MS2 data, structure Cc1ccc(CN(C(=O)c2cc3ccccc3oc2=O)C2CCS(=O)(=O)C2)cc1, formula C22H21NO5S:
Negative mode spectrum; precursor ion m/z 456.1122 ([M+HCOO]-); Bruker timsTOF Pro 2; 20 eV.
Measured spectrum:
112.9852	35
147.0462	239 C9H7O2-
250.1285	106
294.1142	999 C18H16NO3-
306.0835	47
307.0865	37
389.0776	27
412.1256	183 C22H22NO5S-
Ion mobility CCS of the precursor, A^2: 206.4
